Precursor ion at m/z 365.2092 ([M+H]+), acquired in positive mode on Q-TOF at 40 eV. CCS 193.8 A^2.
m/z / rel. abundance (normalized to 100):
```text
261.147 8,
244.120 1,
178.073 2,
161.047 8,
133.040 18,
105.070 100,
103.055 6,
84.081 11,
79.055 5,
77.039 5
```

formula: C20H24N6O
smiles: CC(c1ccccc1)N1CCC(NC(=O)c2cnc3c(c2)nnn3C)CC1
name: 3-methyl-N-[1-(1-phenylethyl)piperidin-4-yl]-3H-[1,2,3]triazolo[4,5-b]pyridine-6-carboxamide
